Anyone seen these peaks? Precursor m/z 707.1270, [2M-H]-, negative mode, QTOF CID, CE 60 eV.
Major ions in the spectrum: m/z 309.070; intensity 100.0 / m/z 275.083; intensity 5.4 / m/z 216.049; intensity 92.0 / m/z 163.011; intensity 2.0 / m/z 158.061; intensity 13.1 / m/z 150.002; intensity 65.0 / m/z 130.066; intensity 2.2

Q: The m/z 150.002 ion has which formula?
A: C7H4NOS-
Q: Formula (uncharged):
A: C18H14N2O4S
Q: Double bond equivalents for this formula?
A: 13
Q: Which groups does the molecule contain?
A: carboxylic acid, amide, benzene ring, furan, thiazole
Q: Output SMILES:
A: O=C(O)C1Cc2ccccc2CN1C(=O)c1cnc(-c2ccco2)s1
Q: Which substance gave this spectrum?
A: 2-[2-(furan-2-yl)-1,3-thiazole-5-carbonyl]-1,2,3,4-tetrahydroisoquinoline-3-carboxylic acid
